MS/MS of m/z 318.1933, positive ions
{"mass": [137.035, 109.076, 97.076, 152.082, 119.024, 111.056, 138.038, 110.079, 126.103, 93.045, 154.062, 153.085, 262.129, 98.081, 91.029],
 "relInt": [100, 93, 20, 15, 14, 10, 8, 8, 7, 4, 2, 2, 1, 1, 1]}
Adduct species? [M+H]+
Monoisotopic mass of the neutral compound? 317.1852
Which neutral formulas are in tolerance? C11H26F3N5S (-0.2 ppm), C13H24FN5O3 (-0.9 ppm), C16H23N5O2 (+2.7 ppm), C16H31NOS2 (+4.2 ppm), C11H23F4N5O (+6.8 ppm); 15 CHNOPSFCl formulas within 10 ppm
MolecularFormula: C16H23N5O2
Peak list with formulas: 152.082 C7H10N3O+, 137.035 C6H5N2O2+, 119.024 C6H3N2O+, 109.076 C6H9N2+, 97.076 C5H9N2+
Molecular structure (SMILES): Cc1c(CNC(=O)Nc2ccc(OCC(C)C)nc2)cnn1C
Instrument: Bruker timsTOF Pro 2
Collision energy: 40 eV
CCS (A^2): 185.9
